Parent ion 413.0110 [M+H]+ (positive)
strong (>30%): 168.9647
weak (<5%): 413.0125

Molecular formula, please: C17H12BrF3N2O2
Peak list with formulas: 168.9647 C7H6Br+
Can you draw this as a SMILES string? FC(F)(F)c1nc2cc3c(cc2n1Cc1ccc(Br)cc1)OCCO3
Instrument: Orbitrap ID-X
Which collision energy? NCE 30
